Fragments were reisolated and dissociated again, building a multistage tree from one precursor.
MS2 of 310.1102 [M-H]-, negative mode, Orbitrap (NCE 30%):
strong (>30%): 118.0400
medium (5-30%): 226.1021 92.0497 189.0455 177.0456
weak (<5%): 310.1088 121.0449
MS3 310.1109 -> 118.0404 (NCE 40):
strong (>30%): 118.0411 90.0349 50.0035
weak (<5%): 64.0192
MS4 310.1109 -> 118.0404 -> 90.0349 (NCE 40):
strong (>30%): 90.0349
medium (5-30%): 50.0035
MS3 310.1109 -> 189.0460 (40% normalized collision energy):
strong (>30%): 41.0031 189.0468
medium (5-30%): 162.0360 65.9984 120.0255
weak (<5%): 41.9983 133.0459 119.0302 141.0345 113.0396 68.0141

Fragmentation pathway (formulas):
C16H13FN5O- -(C10H9FN2O)-> C6H4N3- -(N2)-> C6H4N-
Molecular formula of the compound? C16H14FN5O
Suggested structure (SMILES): CC(=NNC(=O)Cn1nc2ccccc2n1)c1ccc(F)cc1
